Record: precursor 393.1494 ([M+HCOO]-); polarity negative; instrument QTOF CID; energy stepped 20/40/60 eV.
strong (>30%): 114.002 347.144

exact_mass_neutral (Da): 348.1508. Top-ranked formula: C18H24N2O3S. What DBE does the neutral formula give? 8. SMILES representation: Cc1csc(=O)n1CCC(=O)NC(C)c1cccc(OC(C)C)c1.
